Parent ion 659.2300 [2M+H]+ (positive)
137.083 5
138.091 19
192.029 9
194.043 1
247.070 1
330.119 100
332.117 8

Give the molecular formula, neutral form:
C16H16FN5S
Any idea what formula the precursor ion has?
C32H33F2N10S2+
Product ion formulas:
330.119 C16H17FN5S+; 192.029 C10H7FNS+; 137.083 C6H9N4+
Propose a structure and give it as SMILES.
Cc1nnc2n1CCN(Cc1csc(-c3ccc(F)cc3)n1)C2
Instrument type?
Bruker timsTOF Pro 2
CE:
stepped 20/40/60 eV
Collision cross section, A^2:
237.4
